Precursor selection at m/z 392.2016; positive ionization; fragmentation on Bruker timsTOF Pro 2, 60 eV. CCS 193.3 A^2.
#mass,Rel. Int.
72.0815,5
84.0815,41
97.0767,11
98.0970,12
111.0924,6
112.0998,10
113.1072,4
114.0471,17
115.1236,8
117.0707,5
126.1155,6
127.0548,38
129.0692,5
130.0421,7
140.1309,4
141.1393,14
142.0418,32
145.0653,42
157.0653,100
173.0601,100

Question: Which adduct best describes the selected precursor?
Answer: [M+H]+
Question: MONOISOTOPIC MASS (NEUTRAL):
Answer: 391.1930
Question: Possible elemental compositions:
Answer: C19H34ClNO3S (-1.2 ppm), C20H29N3O3S (+3.5 ppm), C23H25F4N (+5.1 ppm); 73 CHNOPSFCl formulas within 10 ppm
Question: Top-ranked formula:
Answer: C20H29N3O3S
Question: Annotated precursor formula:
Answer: C20H30N3O3S+
Question: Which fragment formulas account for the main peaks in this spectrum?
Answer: 157.0653 C11H9O+; 145.0653 C10H9O+; 141.1393 C8H17N2+; 127.0548 C10H7+; 114.0471 C9H6+; 98.0970 C6H12N+; 97.0767 C5H9N2+; 84.0815 C5H10N+
Question: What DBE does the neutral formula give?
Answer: 8
Question: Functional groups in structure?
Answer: methoxy, tertiary amine, sulfonamide, benzene ring, piperazine
Question: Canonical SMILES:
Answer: CCN1CCN(C(C)CNS(=O)(=O)c2ccc(OC)c3ccccc23)CC1
